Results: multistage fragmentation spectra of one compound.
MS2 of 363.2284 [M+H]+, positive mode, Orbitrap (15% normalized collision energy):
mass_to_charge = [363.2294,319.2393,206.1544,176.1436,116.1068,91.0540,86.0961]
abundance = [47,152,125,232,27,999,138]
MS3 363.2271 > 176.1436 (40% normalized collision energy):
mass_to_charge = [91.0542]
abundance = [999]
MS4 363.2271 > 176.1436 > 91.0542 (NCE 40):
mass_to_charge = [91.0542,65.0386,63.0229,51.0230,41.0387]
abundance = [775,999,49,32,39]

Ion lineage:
C20H31N2O4+ -(C8H13NO4)-> C12H18N+ -(C5H11N)-> C7H7+
Formula: C20H30N2O4
Class: Benzenoids > Benzene and substituted derivatives
Name: calpeptin
Smiles: CCCCC(C=O)NC(=O)C(CC(C)C)NC(=O)OCc1ccccc1
